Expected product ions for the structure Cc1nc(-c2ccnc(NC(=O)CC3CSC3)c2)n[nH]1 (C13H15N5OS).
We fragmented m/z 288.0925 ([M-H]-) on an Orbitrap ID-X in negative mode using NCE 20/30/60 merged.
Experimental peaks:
119.061 4 C7H7N2-
147.067 83 C7H7N4-
174.078 100 C8H8N5-
254.104 48 C13H12N5O-
288.092 90 C13H14N5OS-
